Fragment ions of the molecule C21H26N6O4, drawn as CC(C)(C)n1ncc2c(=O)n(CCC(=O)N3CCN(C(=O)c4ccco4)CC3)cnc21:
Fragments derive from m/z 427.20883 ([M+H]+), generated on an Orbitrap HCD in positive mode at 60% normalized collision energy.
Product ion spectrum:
LARGE, above 30% of base peak:
55.01757 / 95.01239 / 137.04546 / 181.09695 / 191.05605
MEDIUM, 5-30%:
138.05460 / 164.07037 / 193.10828 / 235.10771
SMALL, below 5%:
113.07055 / 135.04387
